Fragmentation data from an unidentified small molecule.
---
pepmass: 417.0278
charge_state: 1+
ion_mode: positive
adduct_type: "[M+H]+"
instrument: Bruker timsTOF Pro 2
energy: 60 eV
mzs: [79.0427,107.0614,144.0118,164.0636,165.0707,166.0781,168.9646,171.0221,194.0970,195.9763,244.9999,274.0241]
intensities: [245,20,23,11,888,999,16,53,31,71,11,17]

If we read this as [M+H]+, the neutral should be 417.0278 - 1.0073 = 416.0205 Da.
Elemental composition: C19H17BrN2O2S, +2.7 ppm, RDBE 12.
Main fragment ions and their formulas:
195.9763 C8H7BrN+, loss of C11H11NO2S
194.0970 C14H12N+, loss of C5H6BrNO2S
171.0221 C6H7N2O2S+, loss of C13H11Br
166.0781 C13H10+, loss of C6H8BrN2O2S
165.0707 C13H9+, loss of C6H9BrN2O2S
79.0427 C5H5N+, loss of C14H13BrNO2S
Proposed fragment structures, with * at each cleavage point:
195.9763 *C(c1ccccc1Br)N(*)C
194.0970 *c1ccccc1C(c1ccccc1)N(*)C
171.0221 *N(C)S(=O)(=O)c1cccnc1
166.0781 *c1ccccc1C(*)c1ccccc1
Pretty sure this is N-[(2-bromophenyl)(phenyl)methyl]-N-methylpyridine-3-sulfonamide, C19H17BrN2O2S, SMILES CN(C(c1ccccc1)c1ccccc1Br)S(=O)(=O)c1cccnc1.
